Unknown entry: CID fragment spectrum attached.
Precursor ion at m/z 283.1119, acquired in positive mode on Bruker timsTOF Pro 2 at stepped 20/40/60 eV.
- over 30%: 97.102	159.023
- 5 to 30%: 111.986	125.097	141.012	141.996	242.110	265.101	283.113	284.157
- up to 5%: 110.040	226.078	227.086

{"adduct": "[M+H]+", "formula": "C13H18N2O3S", "groups": "carboxylic acid; amide; thiazole", "smiles": "CC1CCCC(C(=O)NCc2nc(C(=O)O)cs2)C1"}
